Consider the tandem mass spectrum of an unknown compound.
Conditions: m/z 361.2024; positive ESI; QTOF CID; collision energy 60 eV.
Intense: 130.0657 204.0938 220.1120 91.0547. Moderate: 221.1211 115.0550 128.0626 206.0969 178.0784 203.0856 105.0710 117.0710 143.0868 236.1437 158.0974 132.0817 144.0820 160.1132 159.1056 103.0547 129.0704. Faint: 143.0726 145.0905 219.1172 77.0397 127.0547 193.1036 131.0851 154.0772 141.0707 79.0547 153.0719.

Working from [M+H]+: M = 361.2024 - 1.0073 = 360.1951 Da.
Of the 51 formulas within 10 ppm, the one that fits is C22H24N4O (+0.3 ppm, RDBE 13).
Fragment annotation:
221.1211 C16H15N+, loss of C6H10N3O
220.1120 C16H14N+, loss of C6H11N3O
206.0969 C15H12N+, loss of C7H13N3O
204.0938 C16H12+, loss of C6H13N4O
178.0784 C14H10+, loss of C8H15N4O
130.0657 C9H8N+, loss of C13H17N3O
128.0626 C10H8+, loss of C12H17N4O
115.0550 C9H7+, loss of C13H18N4O
91.0547 C7H7+, loss of C15H18N4O; benzyl/tropylium
Interpreted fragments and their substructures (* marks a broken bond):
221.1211 *C1C(c2ccccc2)c2ccccc2CCN1*
220.1120 *C1C(c2ccccc2)c2ccccc2CCN1*
178.0784 *Cc1ccccc1C(*)c1ccccc1
115.0550 *C(C)C(*)c1ccccc1
The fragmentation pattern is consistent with c1(C2c3ccccc3CCN(C(=O)C(C)n3cncn3)C2C)ccccc1, formula C22H24N4O.
